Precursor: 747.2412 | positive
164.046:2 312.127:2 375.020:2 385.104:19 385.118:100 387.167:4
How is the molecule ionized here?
[2M+Na]+
Which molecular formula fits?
C21H18N2O4
Parent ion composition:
C42H36N4NaO8+
Molecular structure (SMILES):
c1cc(Oc2cccc(C(N)=O)c2)ccc1NC(=O)c1cc(O)ccc1C
MS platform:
Bruker timsTOF Pro 2
Which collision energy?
60 eV
Collision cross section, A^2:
261.1
